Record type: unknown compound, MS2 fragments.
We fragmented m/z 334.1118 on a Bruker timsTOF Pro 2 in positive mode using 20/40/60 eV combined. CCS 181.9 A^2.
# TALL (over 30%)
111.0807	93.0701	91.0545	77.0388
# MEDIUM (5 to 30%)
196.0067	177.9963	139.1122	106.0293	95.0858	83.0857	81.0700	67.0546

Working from [M+H]+: M = 334.1118 - 1.0073 = 333.1045 Da.
formula_candidates=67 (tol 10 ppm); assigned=C17H19NO4S; error=+3.1 ppm; rdbe=9
Assign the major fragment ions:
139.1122 C9H15O+, loss of C8H5NO3S
111.0807 C7H11O+, loss of C10H9NO3S
93.0701 C7H9+, loss of C10H11NO4S
91.0545 C7H7+, loss of C10H13NO4S
83.0857 C6H11+, loss of C11H9NO4S
77.0388 C6H5+, loss of C11H15NO4S
67.0546 C5H7+, loss of C12H13NO4S
Fragmentation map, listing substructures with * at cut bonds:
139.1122 *C1CC(OCC)C12CCC2
93.0701 *C1CC(*)C12CCC2
91.0545 *C1CC(*)C12CCC2
The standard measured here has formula C17H19NO4S and structure CCOC1CC(OC(=O)c2csc(-c3ccco3)n2)C12CCC2.
Stereo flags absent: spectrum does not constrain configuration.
